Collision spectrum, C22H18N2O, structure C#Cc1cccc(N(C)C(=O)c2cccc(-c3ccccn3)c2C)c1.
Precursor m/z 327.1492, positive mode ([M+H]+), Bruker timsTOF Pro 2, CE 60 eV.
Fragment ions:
167.074 999 C12H9N+
166.066 66 C12H8N+
196.077 65 C13H10NO+
141.071 48
101.040 36 C8H5+
130.066 34 C9H8N+
153.059 33 C11H7N+
115.055 23 C9H7+
CCS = 175.7
